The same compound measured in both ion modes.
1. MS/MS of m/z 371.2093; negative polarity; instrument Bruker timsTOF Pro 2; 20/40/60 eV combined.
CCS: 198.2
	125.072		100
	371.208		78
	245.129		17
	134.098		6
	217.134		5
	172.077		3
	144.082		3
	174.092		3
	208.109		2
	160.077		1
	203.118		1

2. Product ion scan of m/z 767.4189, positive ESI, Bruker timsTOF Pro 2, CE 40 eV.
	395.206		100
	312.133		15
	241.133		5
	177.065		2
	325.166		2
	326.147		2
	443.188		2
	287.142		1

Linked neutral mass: 372.2166 from 371.2093 as [M-H]-; 372.2148 from 767.4189 as [2M+Na]+
- Formula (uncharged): C20H28N4O3
- Main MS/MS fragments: from the [2M+Na]+ precursor, 395.206 C20H28N4NaO3+; 312.133 C17H18N3O3+
- Assigned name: 2-[methyl({[(2,4,6-trimethylphenyl)carbamoyl]methyl})amino]-N-[3-(propan-2-yl)-1,2-oxazol-5-yl]acetamide
- Which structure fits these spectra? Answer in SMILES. Cc1cc(C)c(NC(=O)CN(C)CC(=O)Nc2cc(C(C)C)no2)c(C)c1
